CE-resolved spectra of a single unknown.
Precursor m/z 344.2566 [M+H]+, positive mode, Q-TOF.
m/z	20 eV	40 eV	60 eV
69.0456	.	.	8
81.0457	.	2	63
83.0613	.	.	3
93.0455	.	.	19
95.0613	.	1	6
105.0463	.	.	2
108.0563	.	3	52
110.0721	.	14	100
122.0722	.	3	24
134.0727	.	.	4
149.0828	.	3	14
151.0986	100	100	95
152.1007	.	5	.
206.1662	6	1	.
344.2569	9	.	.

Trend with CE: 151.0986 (C7H11N4+) dominant early, 110.0721 (C5H8N3+) dominant late.
FORMULA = C18H29N7
SMILES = CN(Cc1nccc(N)n1)CC1CCCN(CC)C1c1cnn(C)c1
